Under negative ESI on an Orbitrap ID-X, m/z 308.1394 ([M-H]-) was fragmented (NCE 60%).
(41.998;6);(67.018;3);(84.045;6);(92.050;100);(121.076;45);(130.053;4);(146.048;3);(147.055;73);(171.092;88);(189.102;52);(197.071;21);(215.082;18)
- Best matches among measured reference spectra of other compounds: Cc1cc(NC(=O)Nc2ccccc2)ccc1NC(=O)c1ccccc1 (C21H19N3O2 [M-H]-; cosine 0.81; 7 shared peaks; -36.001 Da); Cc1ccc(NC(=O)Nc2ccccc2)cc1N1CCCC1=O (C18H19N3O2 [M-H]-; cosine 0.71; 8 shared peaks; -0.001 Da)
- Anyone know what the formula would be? C18H19N3O2
- Structural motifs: amide, urea, benzene ring
- Deduced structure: Cc1c(NC(=O)Nc2ccccc2)cccc1NC(=O)C1CC1
